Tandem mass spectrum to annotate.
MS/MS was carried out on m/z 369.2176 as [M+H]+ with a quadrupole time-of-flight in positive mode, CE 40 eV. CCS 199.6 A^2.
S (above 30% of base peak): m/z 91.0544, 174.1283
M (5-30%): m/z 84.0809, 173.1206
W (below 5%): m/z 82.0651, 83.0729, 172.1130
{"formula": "C22H28N2O3", "name": "N-(1-benzylpiperidin-3-yl)-2-(4-ethoxyphenoxy)acetamide", "smiles": "C1(NC(=O)COc2ccc(OCC)cc2)CCCN(Cc2ccccc2)C1"}
